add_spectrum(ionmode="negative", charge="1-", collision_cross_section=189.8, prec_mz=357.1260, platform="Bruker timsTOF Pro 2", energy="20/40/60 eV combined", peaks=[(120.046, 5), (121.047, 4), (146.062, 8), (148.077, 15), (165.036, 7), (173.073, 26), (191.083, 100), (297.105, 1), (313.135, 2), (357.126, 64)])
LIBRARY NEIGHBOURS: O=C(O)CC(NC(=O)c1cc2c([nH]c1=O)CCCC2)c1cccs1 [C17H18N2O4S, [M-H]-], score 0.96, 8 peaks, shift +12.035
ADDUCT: [M-H]-
NEUTRAL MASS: 358.1329
FORMULA: C19H19FN2O4
SMILES: c1cc(C(CC(=O)O)NC(=O)c2cc3c([nH]c2=O)CCCC3)ccc1F
